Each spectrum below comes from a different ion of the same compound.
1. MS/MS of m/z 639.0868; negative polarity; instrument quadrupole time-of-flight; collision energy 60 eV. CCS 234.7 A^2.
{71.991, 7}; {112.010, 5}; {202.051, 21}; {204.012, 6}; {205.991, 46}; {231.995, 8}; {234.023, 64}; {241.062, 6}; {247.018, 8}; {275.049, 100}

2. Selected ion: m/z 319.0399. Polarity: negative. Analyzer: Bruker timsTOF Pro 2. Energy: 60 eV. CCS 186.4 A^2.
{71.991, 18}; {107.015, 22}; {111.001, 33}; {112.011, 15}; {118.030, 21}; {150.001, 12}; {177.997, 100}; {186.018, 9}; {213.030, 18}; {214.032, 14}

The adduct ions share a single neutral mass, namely 320.0470 from 639.0868 as [2M-H]-; 320.0472 from 319.0399 as [M-H]-.
formula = C14H12N2O5S
fragments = from the [M-H]- precursor, 118.030 C7H4NO-; 112.011 C4H4N2S-; 111.001 C4H3N2S-; 107.015 C6H3O2-
smiles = O=C(NCc1nc(C(=O)O)cs1)c1ccc2c(c1)OCCO2
